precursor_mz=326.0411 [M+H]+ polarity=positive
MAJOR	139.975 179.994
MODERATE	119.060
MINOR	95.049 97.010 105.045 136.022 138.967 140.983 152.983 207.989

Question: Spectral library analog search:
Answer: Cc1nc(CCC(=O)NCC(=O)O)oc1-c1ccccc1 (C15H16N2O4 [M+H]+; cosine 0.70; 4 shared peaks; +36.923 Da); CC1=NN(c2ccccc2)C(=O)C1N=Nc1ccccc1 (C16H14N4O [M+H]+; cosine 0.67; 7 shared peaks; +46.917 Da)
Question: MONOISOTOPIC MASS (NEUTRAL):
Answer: 325.0344
Question: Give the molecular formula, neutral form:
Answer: C16H11N3OS2
Question: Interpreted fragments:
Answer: 179.994 C8H6NS2+, 119.060 C7H7N2+
Question: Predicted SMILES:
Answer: c1ccc(-c2noc(Cc3nc(-c4cccs4)cs3)n2)cc1
Question: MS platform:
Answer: Orbitrap ID-X
Question: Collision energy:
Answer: NCE 60
